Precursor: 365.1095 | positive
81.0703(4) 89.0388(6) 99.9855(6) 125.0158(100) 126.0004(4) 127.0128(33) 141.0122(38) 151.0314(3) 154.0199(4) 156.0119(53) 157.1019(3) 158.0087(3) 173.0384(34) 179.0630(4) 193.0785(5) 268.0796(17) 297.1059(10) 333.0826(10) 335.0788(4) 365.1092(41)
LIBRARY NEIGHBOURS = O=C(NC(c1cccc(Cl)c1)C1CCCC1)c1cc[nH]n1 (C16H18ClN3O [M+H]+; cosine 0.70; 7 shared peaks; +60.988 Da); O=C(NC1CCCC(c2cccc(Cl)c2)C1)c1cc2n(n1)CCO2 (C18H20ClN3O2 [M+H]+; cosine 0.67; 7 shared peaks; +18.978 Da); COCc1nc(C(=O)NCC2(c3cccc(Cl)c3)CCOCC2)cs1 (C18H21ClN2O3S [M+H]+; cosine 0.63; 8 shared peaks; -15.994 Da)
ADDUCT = [M+H]+
FORMULA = C18H21ClN2O2S
PRECURSOR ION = C18H22ClN2O2S+
FRAGMENTS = 156.0119 C6H6NO2S+; 141.0122 C5H5N2OS+; 125.0158 C7H6Cl+
DIAGNOSTIC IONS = 125.0158 = chlorobenzyl
GROUPS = amide, methoxy, benzene ring, thiazole, aryl chloride
SMILES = COCc1nc(C(=O)NCC2(c3ccc(Cl)cc3)CCCC2)cs1
INSTRUMENT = Bruker timsTOF Pro 2
COLLISION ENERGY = stepped 20/40/60 eV
CCS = 187.7
